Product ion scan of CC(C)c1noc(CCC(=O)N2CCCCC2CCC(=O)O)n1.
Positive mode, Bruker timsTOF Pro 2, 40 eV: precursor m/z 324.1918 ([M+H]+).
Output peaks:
{"peak_mz": [158.118,140.108,125.036,123.081,100.040,97.041,95.087,81.070],
 "rel_int": [12.3,100.0,33.7,5.7,3.5,2.7,6.2,2.4],
 "assignment": ["C8H16NO2+","C8H14NO+","C5H5N2O2+","C8H11O+","C4H6NO2+","C4H5N2O+","C7H11+","C6H9+"]}
Collision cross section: 257.8
